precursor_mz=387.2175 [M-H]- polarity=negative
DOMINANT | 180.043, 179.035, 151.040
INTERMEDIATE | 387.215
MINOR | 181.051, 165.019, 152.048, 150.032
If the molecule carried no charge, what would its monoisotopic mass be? 388.2250
Formula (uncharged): C23H32O5
Interpreted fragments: 180.043 C9H8O4-; 179.035 C9H7O4-; 151.040 C8H7O3-
Determine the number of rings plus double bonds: 8
functional_groups: aldehyde; phenol; alcohol; benzene ring
Assigned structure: CC1CCC2C(=CCC(O)C2(C)C)C1(C)Cc1c(O)cc(CO)c(C=O)c1O
Chemical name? Myrothecisin D
Instrument: Orbitrap ID-X
CE: 45% (normalized)
